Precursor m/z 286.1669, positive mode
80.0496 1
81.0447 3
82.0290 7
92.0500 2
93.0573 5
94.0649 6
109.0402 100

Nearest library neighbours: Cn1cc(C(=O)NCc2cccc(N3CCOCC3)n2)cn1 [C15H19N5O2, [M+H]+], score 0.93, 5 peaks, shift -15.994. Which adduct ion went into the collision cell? [M+H]+. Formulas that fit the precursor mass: C15H19N5O (+2.3 ppm), C11H24FNO6 (+3.0 ppm), C15H27NS2 (+4.0 ppm), C10H19F4N5 (+6.9 ppm), C12H23N5OS (-9.5 ppm); 14 CHNOPSFCl formulas within 10 ppm. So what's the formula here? C15H19N5O. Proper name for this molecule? 1-(1-methyl-1H-pyrazole-4-carbonyl)-4-[(pyridin-3-yl)methyl]piperazine. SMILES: N1(C(=O)c2cnn(C)c2)CCN(Cc2cccnc2)CC1. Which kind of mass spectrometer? Bruker timsTOF Pro 2. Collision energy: 60 eV. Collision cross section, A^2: 172.7.
